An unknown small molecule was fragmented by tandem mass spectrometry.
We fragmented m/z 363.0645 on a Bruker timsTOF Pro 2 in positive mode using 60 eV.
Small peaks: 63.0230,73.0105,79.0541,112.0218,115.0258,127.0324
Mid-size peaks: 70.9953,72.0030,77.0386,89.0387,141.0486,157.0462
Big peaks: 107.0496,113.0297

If [M+H]+ is correct, the neutral compound is 363.0645 - 1.0073 = 362.0572 Da.
formula_candidates=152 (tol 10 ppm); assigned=C14H16F2N2O3S2; error=+0.5 ppm; rdbe=7
Top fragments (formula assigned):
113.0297 C5H7NS+, loss of C9H10F2NO3S
107.0496 C7H7O+, loss of C7H10F2N2O2S2; hydroxybenzyl
89.0387 C7H5+, loss of C7H12F2N2O3S2
77.0386 C6H5+, loss of C8H12F2N2O3S2; phenyl
Conclusion: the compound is Cc1nc(C)c(S(=O)(=O)N(C)Cc2ccc(OC(F)F)cc2)s1, formula C14H16F2N2O3S2.
